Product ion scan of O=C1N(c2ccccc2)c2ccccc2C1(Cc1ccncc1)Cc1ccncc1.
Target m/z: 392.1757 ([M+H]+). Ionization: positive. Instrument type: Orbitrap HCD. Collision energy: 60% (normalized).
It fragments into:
S [30-100%]:
93.0569, 271.1225
M [5-30%]:
299.1176, 79.0413, 222.0910
W [0-5%]:
207.0219, 300.1252, 272.1296, 195.0913, 180.0804, 92.0491
